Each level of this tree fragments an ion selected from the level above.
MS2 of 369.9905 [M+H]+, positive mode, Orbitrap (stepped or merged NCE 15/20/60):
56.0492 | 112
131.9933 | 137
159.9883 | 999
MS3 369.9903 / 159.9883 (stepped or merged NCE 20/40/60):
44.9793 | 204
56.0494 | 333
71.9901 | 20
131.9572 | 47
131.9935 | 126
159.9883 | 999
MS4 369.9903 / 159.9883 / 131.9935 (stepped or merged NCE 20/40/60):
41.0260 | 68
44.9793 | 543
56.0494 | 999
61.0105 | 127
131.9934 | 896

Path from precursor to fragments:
C14H13ClN3OS3+, minus C9H7ClN2S gives C5H6NOS2+, minus CO gives C4H6NS2+
{"formula": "C14H12ClN3OS3", "smiles": "S(CC(=O)Nc1nc(-c2ccc(Cl)cc2)cs1)C1=NCCS1"}
